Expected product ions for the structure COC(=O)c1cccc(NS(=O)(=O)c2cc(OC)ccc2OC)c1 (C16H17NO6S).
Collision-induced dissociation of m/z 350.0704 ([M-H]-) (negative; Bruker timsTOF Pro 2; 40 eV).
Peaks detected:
mz[95.0138]=8 mz[137.0244]=4 mz[149.0486]=8[C8H7NO2-] mz[150.0563]=18[C8H8NO2-] mz[197.0473]=5 mz[228.0662]=10 mz[229.0507]=24 mz[255.0537]=13 mz[256.0621]=100 mz[270.0767]=6 mz[320.0230]=9[C14H10NO6S-] mz[350.0703]=4[C16H16NO6S-]
Ion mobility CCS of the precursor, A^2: 178.9
